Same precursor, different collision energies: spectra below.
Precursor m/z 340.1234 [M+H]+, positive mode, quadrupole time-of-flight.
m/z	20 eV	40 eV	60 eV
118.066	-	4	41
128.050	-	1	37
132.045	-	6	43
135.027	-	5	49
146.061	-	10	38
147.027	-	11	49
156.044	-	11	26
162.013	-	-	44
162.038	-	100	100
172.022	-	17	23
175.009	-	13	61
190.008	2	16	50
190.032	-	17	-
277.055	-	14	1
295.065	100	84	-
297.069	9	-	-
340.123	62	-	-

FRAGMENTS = 295.065 C15H11N4OS+; 277.055 C15H9N4S+; 190.008 C8H4N3OS+; 175.009 C7H3N4S+; 162.013 C7H4N3S+; 146.061 C9H8NO+; 132.045 C8H6NO+; 118.066 C8H8N+
FORMULA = C17H17N5OS
SMILES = CN(C)Cc1cccc(NC(=O)c2csc(-c3cnccn3)n2)c1
NAME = N-{3-[(dimethylamino)methyl]phenyl}-2-(pyrazin-2-yl)-1,3-thiazole-4-carboxamide
